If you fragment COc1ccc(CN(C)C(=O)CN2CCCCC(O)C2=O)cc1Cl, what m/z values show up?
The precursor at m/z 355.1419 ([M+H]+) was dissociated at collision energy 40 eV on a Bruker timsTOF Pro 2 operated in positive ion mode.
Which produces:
Mass	I(rel)
85.064	3
105.034	8
114.092	41
142.087	34
155.027	100
170.082	16
